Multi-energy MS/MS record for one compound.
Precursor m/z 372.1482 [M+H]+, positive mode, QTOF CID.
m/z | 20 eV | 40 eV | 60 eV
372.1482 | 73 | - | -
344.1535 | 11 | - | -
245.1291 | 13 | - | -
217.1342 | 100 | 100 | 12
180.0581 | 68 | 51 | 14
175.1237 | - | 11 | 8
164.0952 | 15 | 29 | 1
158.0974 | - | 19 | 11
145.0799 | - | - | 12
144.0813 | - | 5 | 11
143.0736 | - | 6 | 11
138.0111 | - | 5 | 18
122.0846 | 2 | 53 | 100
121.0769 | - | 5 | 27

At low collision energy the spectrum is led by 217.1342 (C13H17N2O+); at high energy, 122.0846 (C7H10N2+) takes over.
1. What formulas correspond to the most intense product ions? 344.1535 C19H23ClN3O+; 245.1291 C14H17N2O2+; 217.1342 C13H17N2O+; 180.0581 C10H11ClN+; 175.1237 C11H15N2+; 158.0974 C11H12N+; 144.0813 C10H10N+; 143.0736 C10H9N+
2. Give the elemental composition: C20H22ClN3O2
3. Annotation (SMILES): CC(=O)Nc1ccc(NC2CCCN(c3ccccc3Cl)C2=O)cc1C
